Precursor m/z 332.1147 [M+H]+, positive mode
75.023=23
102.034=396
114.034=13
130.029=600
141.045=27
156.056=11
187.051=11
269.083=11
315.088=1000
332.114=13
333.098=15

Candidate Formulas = C13H16F3N5S (-1.3 ppm), C18H13N5O2 (+1.5 ppm), C15H17ClF3N3 (+3.4 ppm), C17H18ClN3O2 (-4.0 ppm), C13H21F4NS2 (+6.9 ppm); 57 CHNOPSFCl formulas within 10 ppm
Formula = C18H13N5O2
Precursor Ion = C18H14N5O2+
Fragments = 315.088 C18H11N4O2+; 130.029 C8H4NO+; 102.034 C7H4N+
Smiles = N#Cc1cccc(C(=O)Nc2ccc(-n3ccc(C(N)=O)n3)cc2)c1
Instrument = Bruker timsTOF Pro 2
Collision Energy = 20/40/60 eV combined
Ccs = 182.9
